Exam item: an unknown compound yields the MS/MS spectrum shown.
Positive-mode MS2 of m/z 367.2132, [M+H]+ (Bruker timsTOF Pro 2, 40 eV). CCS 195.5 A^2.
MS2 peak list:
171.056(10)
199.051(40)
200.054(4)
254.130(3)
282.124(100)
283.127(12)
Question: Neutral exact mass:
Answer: 366.2056
Question: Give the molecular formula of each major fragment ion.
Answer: 282.124 C16H16N3O2+, 254.130 C15H16N3O+, 199.051 C11H7N2O2+, 171.056 C10H7N2O+
Question: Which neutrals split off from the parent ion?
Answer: C5H11N (piperidine) to 282.124
Question: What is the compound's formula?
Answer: C21H26N4O2
Question: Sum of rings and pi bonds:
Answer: 11
Question: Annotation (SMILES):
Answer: O=C(c1cccc(Oc2cnccn2)c1)N1CCCC1CN1CCCCC1
Question: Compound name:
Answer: 2-(3-{2-[(piperidin-1-yl)methyl]pyrrolidine-1-carbonyl}phenoxy)pyrazine
